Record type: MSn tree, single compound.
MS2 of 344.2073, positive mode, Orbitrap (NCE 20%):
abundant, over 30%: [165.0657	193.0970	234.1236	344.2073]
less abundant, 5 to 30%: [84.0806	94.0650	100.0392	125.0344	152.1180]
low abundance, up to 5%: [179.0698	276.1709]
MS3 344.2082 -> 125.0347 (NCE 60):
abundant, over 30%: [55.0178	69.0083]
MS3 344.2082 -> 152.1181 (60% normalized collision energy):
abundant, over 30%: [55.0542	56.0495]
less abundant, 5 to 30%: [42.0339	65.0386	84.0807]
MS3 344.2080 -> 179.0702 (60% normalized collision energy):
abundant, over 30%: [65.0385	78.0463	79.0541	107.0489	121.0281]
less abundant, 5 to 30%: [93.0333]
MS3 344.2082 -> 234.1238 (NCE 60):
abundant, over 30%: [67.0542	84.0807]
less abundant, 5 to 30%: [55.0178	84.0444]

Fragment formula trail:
C18H26N5O2+ -(C13H21N3)-> C5H5N2O2+
C18H26N5O2+ -(C10H12N2O2)-> C8H14N3+
C18H26N5O2+ -(C10H17N2)-> C8H9N3O2+
C18H26N5O2+ -(C6H10N2)-> C12H16N3O2+
adduct	[M+H]+
formula	C18H25N5O2
smiles	O=C(CCc1nc(C2CCCC2)no1)N1CCC(n2cccn2)CC1
